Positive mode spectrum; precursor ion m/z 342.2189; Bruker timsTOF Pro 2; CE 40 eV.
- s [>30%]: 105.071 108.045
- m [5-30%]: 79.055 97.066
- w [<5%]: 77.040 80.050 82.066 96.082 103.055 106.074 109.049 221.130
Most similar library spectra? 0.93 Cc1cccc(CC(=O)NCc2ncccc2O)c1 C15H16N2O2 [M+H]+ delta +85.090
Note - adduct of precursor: [M+H]+
Molecular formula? C20H27N3O2
What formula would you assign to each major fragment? 221.130 C12H17N2O2+; 108.045 C6H6NO+; 105.071 C8H9+; 103.055 C8H7+; 97.066 C6H9O+; 79.055 C6H7+; 77.040 C6H5+
Report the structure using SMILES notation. CC(NC1(CNC(=O)c2cccn2C)CCOCC1)c1ccccc1
